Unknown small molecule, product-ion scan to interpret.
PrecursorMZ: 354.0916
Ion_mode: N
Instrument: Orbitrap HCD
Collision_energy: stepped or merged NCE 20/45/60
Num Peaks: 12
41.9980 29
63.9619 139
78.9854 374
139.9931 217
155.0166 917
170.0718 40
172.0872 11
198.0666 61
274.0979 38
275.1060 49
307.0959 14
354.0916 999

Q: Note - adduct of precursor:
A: [M-H]-
Q: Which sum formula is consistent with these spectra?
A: C18H17N3O3S
Q: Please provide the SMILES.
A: Cn1ccnc1-c1cccc(NC(=O)c2ccc(S(C)(=O)=O)cc2)c1
